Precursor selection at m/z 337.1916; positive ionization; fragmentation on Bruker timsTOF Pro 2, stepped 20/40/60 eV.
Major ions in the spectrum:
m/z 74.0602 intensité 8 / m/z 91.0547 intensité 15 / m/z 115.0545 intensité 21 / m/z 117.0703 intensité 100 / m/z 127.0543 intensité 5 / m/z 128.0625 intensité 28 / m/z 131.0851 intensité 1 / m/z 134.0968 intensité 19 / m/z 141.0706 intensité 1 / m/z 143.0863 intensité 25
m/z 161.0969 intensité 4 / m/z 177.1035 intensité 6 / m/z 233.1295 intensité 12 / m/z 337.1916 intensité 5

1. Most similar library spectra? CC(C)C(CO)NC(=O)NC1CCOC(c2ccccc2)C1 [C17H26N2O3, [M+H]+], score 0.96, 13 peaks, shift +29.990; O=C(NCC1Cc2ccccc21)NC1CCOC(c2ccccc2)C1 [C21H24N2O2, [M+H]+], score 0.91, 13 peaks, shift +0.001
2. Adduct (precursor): [M+H]+
3. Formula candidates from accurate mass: C15H30Cl2N4 (-1.3 ppm), C12H26FN6O2P (+1.3 ppm), C21H24N2O2 (+1.6 ppm), C13H29ClN6S (-5.9 ppm), C18H25F5 (-9.9 ppm); 31 CHNOPSFCl formulas within 10 ppm
4. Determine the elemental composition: C21H24N2O2
5. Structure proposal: O=C(NC1CCOC(c2ccccc2)C1)NC1CC1c1ccccc1
